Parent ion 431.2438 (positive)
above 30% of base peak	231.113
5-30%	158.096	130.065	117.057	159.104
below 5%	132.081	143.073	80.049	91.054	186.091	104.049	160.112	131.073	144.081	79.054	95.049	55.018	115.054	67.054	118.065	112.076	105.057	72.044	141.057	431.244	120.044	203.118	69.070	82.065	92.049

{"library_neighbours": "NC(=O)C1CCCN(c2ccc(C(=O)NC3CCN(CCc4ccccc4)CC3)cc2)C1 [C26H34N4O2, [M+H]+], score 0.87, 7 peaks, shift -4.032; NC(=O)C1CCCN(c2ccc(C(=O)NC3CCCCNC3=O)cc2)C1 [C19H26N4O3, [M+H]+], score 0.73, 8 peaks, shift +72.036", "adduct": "[M+H]+", "formula": "C26H30N4O2", "fragments": "231.113 C13H15N2O2+; 158.096 C11H12N+; 130.065 C9H8N+", "smiles": "NC(=O)C1CCCN(c2ccc(C(=O)N3CCC(c4cc5ccccc5[nH]4)CC3)cc2)C1", "instrument": "Orbitrap ID-X, MSn scans merged into one pseudo-MS2", "collision_energy": "stepped or merged NCE 20/30/40/60"}
